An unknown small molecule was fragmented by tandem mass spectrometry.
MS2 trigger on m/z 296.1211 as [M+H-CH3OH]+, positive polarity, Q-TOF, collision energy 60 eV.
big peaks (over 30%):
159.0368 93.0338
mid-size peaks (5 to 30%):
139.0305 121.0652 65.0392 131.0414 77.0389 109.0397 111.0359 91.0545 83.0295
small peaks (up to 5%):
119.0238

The [M+H-CH3OH]+ assignment implies a neutral mass of 296.1211 + 31.0189 = 327.1400 Da.
Entry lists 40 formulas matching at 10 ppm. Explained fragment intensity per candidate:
C16H23FNO3P +0.2 ppm, 100%
C15H19F2N3O3 +1.8 ppm, 100%
C13H24F2NO4P -3.2 ppm, 100%
C10H20ClF2N7O +4.4 ppm, 100%
C15H22FN3O2S -5.0 ppm, 100%
Tied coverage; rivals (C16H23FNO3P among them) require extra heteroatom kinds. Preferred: C15H19F2N3O3, +1.8 ppm, RDBE 7.
Annotated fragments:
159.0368 C6H5F2N2O+, loss of C8H11NO
139.0305 C6H4FN2O+, loss of C8H12FNO
131.0414 C5H5F2N2+, loss of C9H11NO2
121.0652 C8H9O+, loss of C6H7F2N3O
109.0397 C5H5N2O+, loss of C9H11F2NO
93.0338 C6H5O+, loss of C8H11F2N3O
91.0545 C7H7+, loss of C7H9F2N3O2
77.0389 C6H5+, loss of C8H11F2N3O2
Structural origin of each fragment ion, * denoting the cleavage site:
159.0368 *C(=O)c1cnn(C)c1C(F)F
131.0414 *c1cnn(C)c1C(F)F
121.0652 *C(=O)C1C2CCC(C2)C1*
109.0397 *C(=O)c1cnn(C)c1*
ID: COC(=O)C1C2CCC(C2)C1NC(=O)c1cnn(C)c1C(F)F  FORMULA: C15H19F2N3O3
